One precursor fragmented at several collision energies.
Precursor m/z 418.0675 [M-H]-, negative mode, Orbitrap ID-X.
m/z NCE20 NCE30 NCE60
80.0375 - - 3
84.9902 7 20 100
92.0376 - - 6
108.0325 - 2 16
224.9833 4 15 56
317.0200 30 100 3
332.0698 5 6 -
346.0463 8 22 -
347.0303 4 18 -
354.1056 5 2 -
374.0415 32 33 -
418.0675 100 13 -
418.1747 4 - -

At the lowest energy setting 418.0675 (C16H15F3N3O5S-) is the base peak; at the highest, 84.9902 (CF3O-) is.
1. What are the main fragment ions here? 374.0415 C14H11F3N3O4S-; 347.0303 C16H9F2N2O3S-; 346.0463 C16H10F2N3O2S-; 224.9833 C7H4F3O3S-; 84.9902 CF3O-
2. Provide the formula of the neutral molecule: C16H16F3N3O5S
3. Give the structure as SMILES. CC(O)CNC(=O)c1ncc(S(=O)(=O)c2ccc(OC(F)(F)F)cc2)cc1N
